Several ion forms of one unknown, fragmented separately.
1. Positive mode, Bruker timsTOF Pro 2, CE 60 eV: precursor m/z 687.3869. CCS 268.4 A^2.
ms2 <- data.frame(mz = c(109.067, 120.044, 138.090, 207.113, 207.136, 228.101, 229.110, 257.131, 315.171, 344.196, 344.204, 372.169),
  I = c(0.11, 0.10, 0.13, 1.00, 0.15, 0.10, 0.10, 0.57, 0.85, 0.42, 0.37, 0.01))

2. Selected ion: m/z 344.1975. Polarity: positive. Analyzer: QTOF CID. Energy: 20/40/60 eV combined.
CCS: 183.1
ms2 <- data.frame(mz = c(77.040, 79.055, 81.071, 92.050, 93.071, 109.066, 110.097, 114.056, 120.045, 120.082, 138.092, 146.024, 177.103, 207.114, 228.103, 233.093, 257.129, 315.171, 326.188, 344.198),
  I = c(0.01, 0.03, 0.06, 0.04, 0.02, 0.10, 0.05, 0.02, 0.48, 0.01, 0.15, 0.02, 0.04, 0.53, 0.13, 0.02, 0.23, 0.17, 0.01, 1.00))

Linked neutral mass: 343.1898 from 687.3869 as [2M+H]+; 343.1902 from 344.1975 as [M+H]+
Q: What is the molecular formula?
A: C19H25N3O3
Q: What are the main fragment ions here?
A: from the [M+H]+ precursor, 315.171 C18H23N2O3+; 257.129 C15H17N2O2+; 207.114 C11H15N2O2+; 138.092 C8H12NO+; 120.045 C7H6NO+
Q: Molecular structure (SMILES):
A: c1cc(C(=O)N2CCOCC2)ccc1NC(=O)C1CC12CCNCC2
